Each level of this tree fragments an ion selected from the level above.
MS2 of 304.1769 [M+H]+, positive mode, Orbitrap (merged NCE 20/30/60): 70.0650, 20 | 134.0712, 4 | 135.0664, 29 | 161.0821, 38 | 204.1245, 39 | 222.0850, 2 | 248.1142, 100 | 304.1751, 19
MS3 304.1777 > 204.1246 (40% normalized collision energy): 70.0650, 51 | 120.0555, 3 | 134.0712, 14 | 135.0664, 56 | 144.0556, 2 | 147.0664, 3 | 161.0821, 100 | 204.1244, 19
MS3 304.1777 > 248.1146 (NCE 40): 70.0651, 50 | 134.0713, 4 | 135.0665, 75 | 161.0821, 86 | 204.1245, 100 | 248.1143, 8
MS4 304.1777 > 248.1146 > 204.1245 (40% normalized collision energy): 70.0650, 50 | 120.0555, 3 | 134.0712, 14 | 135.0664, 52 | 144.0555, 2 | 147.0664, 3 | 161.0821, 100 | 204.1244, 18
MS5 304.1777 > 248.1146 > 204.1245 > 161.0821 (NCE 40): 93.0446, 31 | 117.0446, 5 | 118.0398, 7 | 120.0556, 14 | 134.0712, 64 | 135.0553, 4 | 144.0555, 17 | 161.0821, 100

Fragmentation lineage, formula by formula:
C15H22N5O2+ -(C5H8O2)-> C10H14N5+
C15H22N5O2+ -(C4H8)-> C11H14N5O2+ -(CO2)-> C10H14N5+ -(C2H5N)-> C8H9N4+
1. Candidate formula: C15H21N5O2
2. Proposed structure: CC(C)(C)OC(=O)N1CCN(c2ncnc3cc[nH]c23)CC1
